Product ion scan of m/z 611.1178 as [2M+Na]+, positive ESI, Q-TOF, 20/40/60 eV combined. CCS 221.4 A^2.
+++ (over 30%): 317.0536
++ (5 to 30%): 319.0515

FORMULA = C11H13F3N2O2S
RDBE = 5
